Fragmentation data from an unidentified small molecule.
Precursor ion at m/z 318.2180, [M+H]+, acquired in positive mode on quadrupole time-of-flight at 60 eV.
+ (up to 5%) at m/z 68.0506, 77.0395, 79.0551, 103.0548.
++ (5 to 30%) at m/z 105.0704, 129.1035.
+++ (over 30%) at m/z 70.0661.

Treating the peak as [M+H]+ leaves a neutral of 318.2180 - 1.0073 = 317.2107 Da.
How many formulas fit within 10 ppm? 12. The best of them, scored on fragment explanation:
C11H27N9S -0.9 ppm, 98%
C18H27N3O2 +1.2 ppm, 100%
C11H24FN9O +6.1 ppm, 98%
C16H26F3N3 +9.0 ppm, 94%
C14H23N9 +9.7 ppm, 100%
Coverage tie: C18H27N3O2 and C14H23N9. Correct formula C18H27N3O2, mass error +1.2 ppm, RDBE 7.
Observed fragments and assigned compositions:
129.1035 C6H13N2O+, loss of C12H15NO
105.0704 C8H9+, loss of C10H19N3O2
77.0395 C6H5+, loss of C12H23N3O2; phenyl
70.0661 C4H8N+, loss of C14H20N2O2; pyrrolinium (proline/pyrrolidine immonium)
Assign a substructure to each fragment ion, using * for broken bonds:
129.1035 *N1CCCC1C(=O)NC
105.0704 *Cc1ccc(C)cc1
77.0395 *c1ccc(*)cc1
Correct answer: CCC(Cc1ccc(C)cc1)NC(=O)N1CCCC1C(=O)NC with formula C18H27N3O2
